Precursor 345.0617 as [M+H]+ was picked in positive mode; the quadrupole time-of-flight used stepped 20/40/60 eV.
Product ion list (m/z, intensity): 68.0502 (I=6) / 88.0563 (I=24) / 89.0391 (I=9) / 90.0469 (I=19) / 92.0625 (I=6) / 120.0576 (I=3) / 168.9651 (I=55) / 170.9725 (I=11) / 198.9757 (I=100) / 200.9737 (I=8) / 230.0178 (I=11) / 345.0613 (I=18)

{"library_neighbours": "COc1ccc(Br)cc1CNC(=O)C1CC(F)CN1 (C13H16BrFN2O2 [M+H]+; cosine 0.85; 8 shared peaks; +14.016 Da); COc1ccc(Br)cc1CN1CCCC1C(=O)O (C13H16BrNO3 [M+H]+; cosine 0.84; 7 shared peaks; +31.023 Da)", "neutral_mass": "344.0536", "formula": "C14H18BrFN2O2", "smiles": "c1(Br)ccc(OC)c(CN(C)C(=O)C2CC(F)CN2)c1"}
